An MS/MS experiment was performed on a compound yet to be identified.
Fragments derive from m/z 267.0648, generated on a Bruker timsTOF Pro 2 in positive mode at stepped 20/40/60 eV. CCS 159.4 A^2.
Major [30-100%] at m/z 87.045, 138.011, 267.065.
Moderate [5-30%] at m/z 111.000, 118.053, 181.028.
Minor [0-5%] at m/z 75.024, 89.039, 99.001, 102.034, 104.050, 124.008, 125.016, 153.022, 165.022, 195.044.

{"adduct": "[M+H]+", "formula": "C11H11ClN4O2", "name": "methyl 3-[5-(4-chlorophenyl)-2H-1,2,3,4-tetrazol-2-yl]propanoate", "smiles": "COC(=O)CCn1nnc(-c2ccc(Cl)cc2)n1"}
